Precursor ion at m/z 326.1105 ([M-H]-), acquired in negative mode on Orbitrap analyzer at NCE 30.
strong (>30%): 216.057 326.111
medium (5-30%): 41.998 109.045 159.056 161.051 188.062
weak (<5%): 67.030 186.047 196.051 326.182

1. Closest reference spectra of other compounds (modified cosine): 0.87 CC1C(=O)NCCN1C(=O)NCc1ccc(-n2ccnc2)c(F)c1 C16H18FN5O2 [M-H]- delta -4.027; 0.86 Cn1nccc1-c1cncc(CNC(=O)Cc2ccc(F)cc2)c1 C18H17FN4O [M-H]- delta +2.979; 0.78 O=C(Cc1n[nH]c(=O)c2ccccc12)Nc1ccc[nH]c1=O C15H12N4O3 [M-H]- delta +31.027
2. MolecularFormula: C18H15F2N3O
3. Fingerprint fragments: 41.998 = cyanate
4. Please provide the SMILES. Cc1ccc(F)cc1C(=O)NCc1ccc(-n2ccnc2)c(F)c1
